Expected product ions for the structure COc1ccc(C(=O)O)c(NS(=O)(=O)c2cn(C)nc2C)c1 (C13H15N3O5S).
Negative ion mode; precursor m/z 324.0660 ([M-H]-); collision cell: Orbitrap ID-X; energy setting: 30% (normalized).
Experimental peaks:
mz	abundance
174.0794	4
200.0822	2
201.0902	26
265.0520	9
280.0756	100
324.0656	18
